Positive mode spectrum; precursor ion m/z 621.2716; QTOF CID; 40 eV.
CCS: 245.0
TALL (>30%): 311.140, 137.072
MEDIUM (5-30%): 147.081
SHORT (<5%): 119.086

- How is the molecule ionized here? [2M+H]+
- Exact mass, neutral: 310.1317
- Formula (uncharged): C18H18N2O3
- Looking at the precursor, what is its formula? C36H37N4O6+
- Calculate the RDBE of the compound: 11
- Can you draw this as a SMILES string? Cc1ccc2c(c1)CCC(C(=O)Nc1ccc(C(N)=O)cc1)O2
